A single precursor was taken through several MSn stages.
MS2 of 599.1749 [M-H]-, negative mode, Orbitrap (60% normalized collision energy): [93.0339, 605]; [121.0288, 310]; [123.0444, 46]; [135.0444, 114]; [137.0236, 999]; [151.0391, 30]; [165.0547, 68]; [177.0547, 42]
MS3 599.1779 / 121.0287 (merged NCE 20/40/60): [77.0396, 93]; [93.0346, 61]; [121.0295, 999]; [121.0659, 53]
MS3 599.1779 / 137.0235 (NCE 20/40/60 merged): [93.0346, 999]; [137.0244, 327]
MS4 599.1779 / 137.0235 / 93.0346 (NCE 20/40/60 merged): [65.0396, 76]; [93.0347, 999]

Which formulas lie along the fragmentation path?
C30H31O13-, minus C23H26O11 gives C7H5O2-
C30H31O13-, minus C23H26O10 gives C7H5O3-, minus CO2 gives C6H5O-
- Elemental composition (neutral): C30H32O13
- How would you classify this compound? Prenol lipids
- NP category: Terpenoids; Monoterpenoids; Pinane monoterpenoids
- What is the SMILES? CC12CC3(O)OC(O1)C1(COC(=O)c4ccc(O)cc4)C3CC21OC1OC(COC(=O)c2ccccc2)C(O)C(O)C1O
- Compound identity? Benzoyloxypaeoniflorin
